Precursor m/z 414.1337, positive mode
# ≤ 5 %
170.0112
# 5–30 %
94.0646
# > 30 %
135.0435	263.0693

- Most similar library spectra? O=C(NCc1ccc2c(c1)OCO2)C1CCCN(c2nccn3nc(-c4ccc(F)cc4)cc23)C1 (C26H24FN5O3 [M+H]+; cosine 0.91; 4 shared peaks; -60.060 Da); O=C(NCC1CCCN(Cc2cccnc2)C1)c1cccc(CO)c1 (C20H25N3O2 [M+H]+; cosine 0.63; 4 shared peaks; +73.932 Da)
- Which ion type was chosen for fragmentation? [M+H]+
- Possible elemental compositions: C12H26F3N3O5S2 (-0.4 ppm), C20H20ClN5O3 (+2.3 ppm), C13H28ClF3N3O2PS (-3.9 ppm), C16H24ClF3N3O2P (+4.2 ppm); 90 CHNOPSFCl formulas within 5 ppm
- Formula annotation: C20H20ClN5O3
- Annotate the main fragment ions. 263.0693 C12H12ClN4O+, 94.0646 C6H8N+
- Predicted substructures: amide; benzene ring; pyridine; piperidine; aryl chloride
- Name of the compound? N-[(2H-1,3-BENZODIOXOL-5-YL)METHYL]-1-{8-CHLORO-[1,2,4]TRIAZOLO[4,3-A]PYRIDIN-3-YL}PIPERIDINE-3-CARBOXAMIDE
- Connectivity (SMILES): O=C(NCc1ccc2c(c1)OCO2)C1CCCN(c2nnc3c(Cl)cccn23)C1
- Instrument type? Orbitrap ID-X
- Energy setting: 45% (normalized)
